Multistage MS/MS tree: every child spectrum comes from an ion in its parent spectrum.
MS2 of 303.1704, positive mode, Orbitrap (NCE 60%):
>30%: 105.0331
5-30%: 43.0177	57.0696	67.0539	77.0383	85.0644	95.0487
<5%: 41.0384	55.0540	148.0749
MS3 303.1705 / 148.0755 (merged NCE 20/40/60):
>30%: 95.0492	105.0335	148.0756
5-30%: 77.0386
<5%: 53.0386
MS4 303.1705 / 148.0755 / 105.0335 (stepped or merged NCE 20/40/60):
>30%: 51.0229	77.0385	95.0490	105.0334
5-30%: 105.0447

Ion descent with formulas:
C17H23N2O3+, minus C8H13NO2 gives C9H10NO+, minus C2H5N gives C7H5O+
- Ionized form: [M+H]+
- From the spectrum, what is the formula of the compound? C17H22N2O3
- Proposed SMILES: O=C(c1ccccc1)N1CCN(C(=O)C2CCOCC2)CC1
